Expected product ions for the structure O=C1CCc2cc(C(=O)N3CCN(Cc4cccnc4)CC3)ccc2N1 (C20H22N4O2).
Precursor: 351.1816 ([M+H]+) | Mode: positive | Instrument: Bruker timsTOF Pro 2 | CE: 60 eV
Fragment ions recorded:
DOMINANT (above 30% of base peak): [174.056, 146.061, 118.065]
INTERMEDIATE (5-30%): [117.058, 104.050, 91.055]
MINOR (below 5%): [132.045, 94.066]
